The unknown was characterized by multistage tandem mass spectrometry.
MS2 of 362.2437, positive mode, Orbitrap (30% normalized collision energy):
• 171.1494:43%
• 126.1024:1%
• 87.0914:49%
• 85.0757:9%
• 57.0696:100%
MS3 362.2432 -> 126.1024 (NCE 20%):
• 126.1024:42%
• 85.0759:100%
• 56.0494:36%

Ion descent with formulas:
C20H32N3O3+ -(C14H20O3)-> C6H12N3+
Question: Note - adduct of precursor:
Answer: [M+H]+
Question: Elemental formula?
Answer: C20H31N3O3
Question: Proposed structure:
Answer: COc1cccc(CCCNC(=O)N2CCN(C(=O)C(C)(C)C)CC2)c1
